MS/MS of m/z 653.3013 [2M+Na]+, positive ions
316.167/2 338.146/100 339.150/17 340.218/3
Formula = C15H20F3N3O
Fragments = 338.146 C15H20F3N3NaO+
Instrument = Bruker timsTOF Pro 2
Collision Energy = 20 eV
Ccs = 250.4
